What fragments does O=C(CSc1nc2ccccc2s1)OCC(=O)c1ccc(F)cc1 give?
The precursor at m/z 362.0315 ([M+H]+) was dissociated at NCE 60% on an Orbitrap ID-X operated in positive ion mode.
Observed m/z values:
above 30% of base peak	136.021 179.994
5-30%	44.979
below 5%	104.049 109.045 207.989
